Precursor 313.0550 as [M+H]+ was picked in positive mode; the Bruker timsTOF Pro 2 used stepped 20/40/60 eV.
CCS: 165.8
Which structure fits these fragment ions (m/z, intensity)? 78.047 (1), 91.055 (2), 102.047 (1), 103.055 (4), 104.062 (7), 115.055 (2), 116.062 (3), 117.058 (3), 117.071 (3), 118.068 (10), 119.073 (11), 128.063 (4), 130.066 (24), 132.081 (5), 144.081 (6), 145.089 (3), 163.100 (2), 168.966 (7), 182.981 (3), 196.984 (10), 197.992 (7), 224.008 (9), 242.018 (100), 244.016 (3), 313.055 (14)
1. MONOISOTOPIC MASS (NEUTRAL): 312.0473
2. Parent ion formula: C13H18BrN2O2+
3. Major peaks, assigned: 242.018 C10H13BrNO+, 224.008 C10H11BrN+, 197.992 C8H9BrN+, 196.984 C8H8BrN+, 130.066 C9H8N+
4. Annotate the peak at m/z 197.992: C8H9BrN+
5. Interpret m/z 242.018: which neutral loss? C3H5NO
6. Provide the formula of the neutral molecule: C13H17BrN2O2
7. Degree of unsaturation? 6
8. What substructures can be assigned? urea; benzene ring; morpholine; aryl bromide
9. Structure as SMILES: CCNC(=O)N1CCOC(c2cccc(Br)c2)C1
10. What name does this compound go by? 2-(3-bromophenyl)-N-ethylmorpholine-4-carboxamide
